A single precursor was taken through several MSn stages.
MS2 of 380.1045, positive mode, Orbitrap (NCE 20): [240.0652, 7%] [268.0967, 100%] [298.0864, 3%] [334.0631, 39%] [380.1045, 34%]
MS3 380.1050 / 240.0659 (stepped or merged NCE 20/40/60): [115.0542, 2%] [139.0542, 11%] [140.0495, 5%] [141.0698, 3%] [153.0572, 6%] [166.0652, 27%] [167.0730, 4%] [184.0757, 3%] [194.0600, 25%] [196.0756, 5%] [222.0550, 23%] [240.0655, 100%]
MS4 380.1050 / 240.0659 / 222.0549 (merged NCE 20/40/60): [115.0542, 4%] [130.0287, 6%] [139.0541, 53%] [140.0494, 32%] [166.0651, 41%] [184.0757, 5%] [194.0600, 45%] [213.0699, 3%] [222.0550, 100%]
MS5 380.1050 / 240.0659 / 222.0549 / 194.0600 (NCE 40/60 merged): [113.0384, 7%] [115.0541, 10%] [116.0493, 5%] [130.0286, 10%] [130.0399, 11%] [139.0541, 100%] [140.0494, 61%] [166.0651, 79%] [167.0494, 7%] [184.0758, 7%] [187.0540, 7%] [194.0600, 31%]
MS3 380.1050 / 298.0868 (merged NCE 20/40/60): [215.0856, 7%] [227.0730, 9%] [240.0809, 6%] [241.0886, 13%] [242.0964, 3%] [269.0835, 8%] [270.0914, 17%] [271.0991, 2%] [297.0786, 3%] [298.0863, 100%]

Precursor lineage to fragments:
C22H19ClNO3+, minus C8H9Cl gives C14H10NO3+, minus H2O gives C14H8NO2+, minus CO gives C13H8NO+
C22H19ClNO3+, minus C2H7ClO gives C20H12NO2+
1. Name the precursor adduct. [M+H]+
2. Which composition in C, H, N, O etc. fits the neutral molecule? C22H18ClNO3
3. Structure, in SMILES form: CCOC(=O)C1=C(C)NC2=C(C(=O)c3ccccc32)C1c1cccc(Cl)c1
